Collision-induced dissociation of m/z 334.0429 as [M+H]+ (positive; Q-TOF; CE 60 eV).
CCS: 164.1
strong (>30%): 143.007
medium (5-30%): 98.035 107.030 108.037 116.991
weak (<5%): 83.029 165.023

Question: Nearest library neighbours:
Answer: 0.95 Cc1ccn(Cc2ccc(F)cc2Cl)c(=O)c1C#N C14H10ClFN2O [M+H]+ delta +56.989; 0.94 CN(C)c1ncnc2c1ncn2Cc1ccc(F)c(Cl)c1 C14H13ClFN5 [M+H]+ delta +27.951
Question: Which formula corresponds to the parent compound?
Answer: C12H13ClFN3O3S
Question: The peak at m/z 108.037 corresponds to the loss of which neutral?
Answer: C5H9ClN3O3S
Question: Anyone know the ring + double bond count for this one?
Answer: 7
Question: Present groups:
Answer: sulfone, benzene ring, aryl fluoride, aryl chloride
Question: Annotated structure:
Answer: CCCn1c(O)nnc1S(=O)(=O)Cc1ccc(F)cc1Cl
